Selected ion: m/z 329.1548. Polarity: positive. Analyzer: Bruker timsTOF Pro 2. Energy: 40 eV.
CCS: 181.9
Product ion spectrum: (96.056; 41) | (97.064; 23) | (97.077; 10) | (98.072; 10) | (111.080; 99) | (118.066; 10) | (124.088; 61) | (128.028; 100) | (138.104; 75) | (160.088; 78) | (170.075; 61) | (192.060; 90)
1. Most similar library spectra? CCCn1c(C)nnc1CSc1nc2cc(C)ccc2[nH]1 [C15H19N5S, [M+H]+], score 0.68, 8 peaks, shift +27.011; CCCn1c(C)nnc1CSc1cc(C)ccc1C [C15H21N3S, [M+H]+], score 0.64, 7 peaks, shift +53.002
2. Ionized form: [M+H]+
3. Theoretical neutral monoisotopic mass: 328.1470
4. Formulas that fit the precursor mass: C12H23ClF2N4O2 (-0.7 ppm), C16H20N6S (+1.5 ppm), C12H26ClFN4OS (-7.5 ppm), C10H25ClN6O2S (+8.2 ppm); 48 CHNOPSFCl formulas within 10 ppm
5. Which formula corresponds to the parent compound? C16H20N6S
6. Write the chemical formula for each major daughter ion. 192.060 C9H10N3S+, 128.028 C4H6N3S+, 111.080 C5H9N3+
7. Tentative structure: CCCn1c(C)nnc1CSc1nnc(-c2ccc(C)cc2)[nH]1
8. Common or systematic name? 3-methyl-5-({[5-(4-methylphenyl)-4H-1,2,4-triazol-3-yl]sulfanyl}methyl)-4-propyl-4H-1,2,4-triazole
